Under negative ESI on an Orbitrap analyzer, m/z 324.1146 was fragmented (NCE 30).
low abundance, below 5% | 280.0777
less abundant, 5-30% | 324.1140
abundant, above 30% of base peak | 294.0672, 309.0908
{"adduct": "[M-H]-", "formula": "C18H16FN3O2", "neutral_losses": "CH3 (a methyl radical) to 309.0908", "class": "Anisoles", "smiles": "COc1cc2c(cc1OC)-c1[nH]nc(Nc3cccc(F)c3)c1C2"}
